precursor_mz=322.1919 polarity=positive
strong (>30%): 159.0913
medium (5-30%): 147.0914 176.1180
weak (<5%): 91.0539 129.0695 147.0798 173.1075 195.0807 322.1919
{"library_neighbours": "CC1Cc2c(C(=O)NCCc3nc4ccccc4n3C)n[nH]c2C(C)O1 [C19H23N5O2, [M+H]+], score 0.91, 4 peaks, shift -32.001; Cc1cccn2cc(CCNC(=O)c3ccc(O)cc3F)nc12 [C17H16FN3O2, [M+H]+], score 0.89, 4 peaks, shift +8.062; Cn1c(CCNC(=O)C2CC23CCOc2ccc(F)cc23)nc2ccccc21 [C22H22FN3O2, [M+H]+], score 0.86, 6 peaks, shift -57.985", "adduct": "[M+H]+", "candidate_formulas": "C12H25ClFN7 (+0.7 ppm), C20H23N3O (+1.6 ppm), C12H24F5N3O (+2.1 ppm), C10H21F2N9O (+2.8 ppm); 9 CHNOPSFCl formulas within 5 ppm", "formula": "C20H23N3O", "diagnostic_ions": "91.0539 = benzyl/tropylium", "smiles": "Cc1cccn2cc(CCNC(=O)CCCc3ccccc3)nc12", "instrument": "Orbitrap ID-X", "collision_energy": "NCE 45%"}
